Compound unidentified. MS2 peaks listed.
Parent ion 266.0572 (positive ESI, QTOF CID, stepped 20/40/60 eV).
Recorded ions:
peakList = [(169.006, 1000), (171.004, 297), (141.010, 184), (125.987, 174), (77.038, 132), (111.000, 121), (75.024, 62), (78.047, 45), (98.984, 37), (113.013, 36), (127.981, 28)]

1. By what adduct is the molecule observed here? [M+H-NH3]+
2. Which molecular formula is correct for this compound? C13H15ClN2O3
3. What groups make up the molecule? amide; methoxy; benzene ring; pyrrolidine; aryl chloride
4. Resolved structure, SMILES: COc1cc(C(=O)N2CCCC2C(N)=O)ccc1Cl
